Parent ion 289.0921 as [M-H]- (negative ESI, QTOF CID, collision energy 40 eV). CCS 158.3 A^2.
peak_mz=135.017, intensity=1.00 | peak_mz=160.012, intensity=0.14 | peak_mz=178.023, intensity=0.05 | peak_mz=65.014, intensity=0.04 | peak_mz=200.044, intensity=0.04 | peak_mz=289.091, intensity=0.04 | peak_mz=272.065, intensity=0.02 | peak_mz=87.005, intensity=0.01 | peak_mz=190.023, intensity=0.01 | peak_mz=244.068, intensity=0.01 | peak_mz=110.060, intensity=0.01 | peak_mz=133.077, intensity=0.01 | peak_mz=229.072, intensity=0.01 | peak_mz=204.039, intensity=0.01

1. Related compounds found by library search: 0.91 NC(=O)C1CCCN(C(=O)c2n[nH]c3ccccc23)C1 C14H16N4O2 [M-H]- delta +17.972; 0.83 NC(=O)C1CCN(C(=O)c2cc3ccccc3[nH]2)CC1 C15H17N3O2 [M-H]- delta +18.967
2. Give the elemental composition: C11H13F3N4O2
3. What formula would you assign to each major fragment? 200.044 C8H5F3N3-, 178.023 C5H3F3N3O-, 160.012 C5HF3N3-, 135.017 C4H2F3N2-, 65.014 C3HN2-
4. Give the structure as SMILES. NC(=O)C1CCCN(C(=O)c2cc(C(F)(F)F)[nH]n2)C1
